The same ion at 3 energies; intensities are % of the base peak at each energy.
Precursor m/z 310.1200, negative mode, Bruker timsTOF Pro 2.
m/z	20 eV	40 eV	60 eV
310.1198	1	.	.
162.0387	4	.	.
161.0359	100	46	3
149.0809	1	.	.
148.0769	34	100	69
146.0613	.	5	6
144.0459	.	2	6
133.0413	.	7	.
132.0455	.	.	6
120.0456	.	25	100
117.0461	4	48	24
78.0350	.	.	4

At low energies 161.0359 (C8H5N2O2-) dominates the spectrum; 120.0456 (C7H6NO-) does so at high energies.
Adduct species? [M-H]-. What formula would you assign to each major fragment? 161.0359 C8H5N2O2-; 148.0769 C9H10NO-; 120.0456 C7H6NO-; 117.0461 C7H5N2-. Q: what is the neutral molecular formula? C17H17N3O3. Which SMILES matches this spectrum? O=C(NCC(=O)N1CCCc2cccc(O)c21)c1cccnc1.
